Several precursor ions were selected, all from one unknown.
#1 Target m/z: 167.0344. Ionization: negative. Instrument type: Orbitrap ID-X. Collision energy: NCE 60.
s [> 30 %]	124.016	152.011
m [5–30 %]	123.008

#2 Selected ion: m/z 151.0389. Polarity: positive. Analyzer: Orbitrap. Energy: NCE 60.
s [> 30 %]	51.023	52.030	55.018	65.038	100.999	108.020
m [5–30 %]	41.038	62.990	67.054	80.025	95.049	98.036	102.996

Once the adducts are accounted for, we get 168.0417 from 167.0344 as [M-H]-; 168.0422 from 151.0389 as [M+H-H2O]+.
formula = C8H8O4
fragments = from the [M-H]- precursor, 152.011 C7H4O4-, 124.016 C6H4O3-, 123.008 C6H3O3-
smiles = COc1cc(C=O)cc(O)c1O
name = 3,4-Dihydroxy-5-methoxybenzaldehyde
